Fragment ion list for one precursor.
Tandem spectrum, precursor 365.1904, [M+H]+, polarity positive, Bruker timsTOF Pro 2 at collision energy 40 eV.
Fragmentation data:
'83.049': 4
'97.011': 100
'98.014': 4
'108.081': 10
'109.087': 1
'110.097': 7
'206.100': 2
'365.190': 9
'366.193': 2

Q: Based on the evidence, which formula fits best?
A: C19H28N2O3S
Q: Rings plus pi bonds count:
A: 7
Q: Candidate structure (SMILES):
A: O=C(COCC1CCOC1)N(Cc1ccsc1)C1CC12CCNCC2
